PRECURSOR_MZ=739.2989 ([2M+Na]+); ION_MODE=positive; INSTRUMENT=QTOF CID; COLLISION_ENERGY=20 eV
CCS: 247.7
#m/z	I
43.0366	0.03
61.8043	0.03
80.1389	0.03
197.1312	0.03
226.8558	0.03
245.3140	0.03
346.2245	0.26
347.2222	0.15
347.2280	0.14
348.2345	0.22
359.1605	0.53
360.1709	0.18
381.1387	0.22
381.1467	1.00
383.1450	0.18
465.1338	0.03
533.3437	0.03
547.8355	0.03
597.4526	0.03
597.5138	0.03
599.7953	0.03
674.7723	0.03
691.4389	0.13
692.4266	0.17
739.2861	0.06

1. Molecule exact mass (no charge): 358.1554
2. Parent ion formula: C34H38F2N12NaO4+
3. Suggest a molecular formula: C17H19FN6O2
4. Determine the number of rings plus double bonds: 11
5. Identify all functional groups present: amide; lactam; tertiary amine; pyridine; pyrazole; aryl fluoride
6. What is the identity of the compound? N-[1-(3-fluoropyridin-2-yl)-1H-pyrazol-3-yl]-1-(1-methylazetidin-3-yl)-5-oxopyrrolidine-3-carboxamide
7. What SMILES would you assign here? CN1CC(N2CC(C(=O)Nc3ccn(-c4ncccc4F)n3)CC2=O)C1
